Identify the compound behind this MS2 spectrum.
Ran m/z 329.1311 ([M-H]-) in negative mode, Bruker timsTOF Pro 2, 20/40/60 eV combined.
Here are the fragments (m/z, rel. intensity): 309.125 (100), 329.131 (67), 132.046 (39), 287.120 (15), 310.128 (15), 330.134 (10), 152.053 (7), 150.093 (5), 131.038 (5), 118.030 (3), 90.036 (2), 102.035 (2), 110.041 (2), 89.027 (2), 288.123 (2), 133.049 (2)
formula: C18H19FN2O3
smiles: c1ccc(COCC)cc1NC(=O)c1ccc(F)c(NC(C)=O)c1
